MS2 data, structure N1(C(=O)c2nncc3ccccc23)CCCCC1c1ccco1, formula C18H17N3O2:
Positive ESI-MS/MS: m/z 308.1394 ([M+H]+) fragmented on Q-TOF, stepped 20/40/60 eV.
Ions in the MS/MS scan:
Mz:79.0547 | I:146 / Mz:102.0343 | I:418 / Mz:129.0450 | I:976 / Mz:131.0600 | I:197 / Mz:135.0807 | I:351 / Mz:174.0665 | I:176 / Mz:226.0979 | I:999 / Mz:308.1397 | I:820
Ion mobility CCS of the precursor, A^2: 168.2
